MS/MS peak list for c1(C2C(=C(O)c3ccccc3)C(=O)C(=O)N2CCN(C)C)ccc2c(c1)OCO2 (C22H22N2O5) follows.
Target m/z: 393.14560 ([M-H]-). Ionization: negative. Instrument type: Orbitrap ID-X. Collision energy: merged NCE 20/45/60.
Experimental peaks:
Tall (>30%): 44.99774; 195.04490; 221.06052; 393.14546 | Medium (5-30%): 93.03423; 193.06571; 195.08103; 222.06816; 223.07589; 250.06301; 251.07053 | Short (<5%): 174.03170; 176.06340; 177.07100; 201.06613; 279.06560
